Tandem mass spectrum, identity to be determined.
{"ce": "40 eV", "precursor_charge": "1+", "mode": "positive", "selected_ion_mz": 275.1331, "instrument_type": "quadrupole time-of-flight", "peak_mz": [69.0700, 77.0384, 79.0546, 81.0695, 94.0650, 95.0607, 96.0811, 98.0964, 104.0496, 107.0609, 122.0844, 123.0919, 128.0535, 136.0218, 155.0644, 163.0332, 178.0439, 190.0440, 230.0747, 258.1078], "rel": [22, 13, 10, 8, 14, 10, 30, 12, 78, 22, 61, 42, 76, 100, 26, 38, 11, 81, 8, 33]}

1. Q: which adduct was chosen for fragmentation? [M+H]+
2. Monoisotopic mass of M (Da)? 274.1252
3. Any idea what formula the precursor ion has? C14H19N4S+
4. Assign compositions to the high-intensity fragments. 258.1078 C14H16N3S+, 190.0440 C9H8N3S+, 163.0332 C8H7N2S+
5. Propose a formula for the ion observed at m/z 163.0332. C8H7N2S+
6. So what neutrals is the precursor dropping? H3N (ammonia) to 258.1078
7. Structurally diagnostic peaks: 77.0384 = phenyl
8. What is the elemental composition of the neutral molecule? C14H18N4S
9. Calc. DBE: 8
10. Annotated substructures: primary amine; aniline nitrogen; benzene ring; pyrrolidine
11. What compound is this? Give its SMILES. CC(N)C1CCN(c2nc(-c3ccccc3)ns2)C1
